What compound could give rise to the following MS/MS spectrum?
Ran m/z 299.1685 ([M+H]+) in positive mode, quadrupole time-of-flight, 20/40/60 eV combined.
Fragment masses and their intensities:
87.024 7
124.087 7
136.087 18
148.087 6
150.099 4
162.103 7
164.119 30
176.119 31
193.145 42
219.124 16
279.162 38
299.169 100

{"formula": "C14H20F2N4O", "smiles": "CC(F)(F)CC(=O)N1CCCC(c2nnc3n2CCC3)C1"}
